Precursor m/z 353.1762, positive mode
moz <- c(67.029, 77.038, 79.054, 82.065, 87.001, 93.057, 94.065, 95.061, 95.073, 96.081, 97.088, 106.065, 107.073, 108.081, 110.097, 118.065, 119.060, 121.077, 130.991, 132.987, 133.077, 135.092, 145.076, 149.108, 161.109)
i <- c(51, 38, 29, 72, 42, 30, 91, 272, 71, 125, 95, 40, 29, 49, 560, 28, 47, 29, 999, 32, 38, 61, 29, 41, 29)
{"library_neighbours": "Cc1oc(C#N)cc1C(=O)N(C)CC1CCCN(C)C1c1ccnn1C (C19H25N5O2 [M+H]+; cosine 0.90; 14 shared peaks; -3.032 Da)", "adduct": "[M+H]+", "neutral_mass": "352.1681", "formula": "C15H24N6O2S", "precursor_ion": "C15H25N6O2S+", "fragments": "130.991 C3H3N2O2S+; 110.097 C7H12N+; 97.088 C6H11N+; 96.081 C6H10N+; 95.061 C5H7N2+", "name": "N-methyl-N-{[(2R,3S)-1-methyl-2-(1-methyl-1H-pyrazol-5-yl)piperidin-3-yl]methyl}-1H-imidazole-4-sulfonamide", "smiles": "CN1CCCC(CN(C)S(=O)(=O)c2c[nH]cn2)C1c1ccnn1C", "instrument": "Bruker timsTOF Pro 2", "collision_energy": "60 eV", "ccs": "177.8"}
